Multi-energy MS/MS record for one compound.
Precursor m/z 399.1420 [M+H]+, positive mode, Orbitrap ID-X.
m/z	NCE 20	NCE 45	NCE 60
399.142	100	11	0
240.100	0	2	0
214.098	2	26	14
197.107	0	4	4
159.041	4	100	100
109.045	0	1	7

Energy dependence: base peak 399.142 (C21H18F3N4O+) at low CE -> 159.041 (C8H6F3+) at high CE.
Annotate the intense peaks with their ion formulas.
159.041 C8H6F3+
From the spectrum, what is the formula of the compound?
C21H17F3N4O
Structural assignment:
Cc1ccc(-n2ncc3c(=O)n(Cc4cccc(C(F)(F)F)c4)cnc32)c(C)c1
